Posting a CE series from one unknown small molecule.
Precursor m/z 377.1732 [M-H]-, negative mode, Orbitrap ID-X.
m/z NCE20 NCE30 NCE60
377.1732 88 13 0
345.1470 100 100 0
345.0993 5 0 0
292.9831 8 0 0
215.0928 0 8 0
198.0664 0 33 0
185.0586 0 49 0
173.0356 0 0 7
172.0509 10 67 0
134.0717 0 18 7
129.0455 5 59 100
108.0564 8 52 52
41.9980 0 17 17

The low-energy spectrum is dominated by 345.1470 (C19H17N6O-), the high-energy spectrum by 129.0455 (C8H5N2-).
{"fragments": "345.1470 C19H17N6O-, 198.0664 C11H8N3O-, 172.0509 C9H6N3O-, 134.0717 C7H8N3-, 129.0455 C8H5N2-, 108.0564 C5H6N3-, 41.9980 CNO-", "formula": "C20H22N6O2", "smiles": "COC1CC(CNC(=O)c2cnc3cnccc3c2)N(c2cc(C)ncn2)C1"}
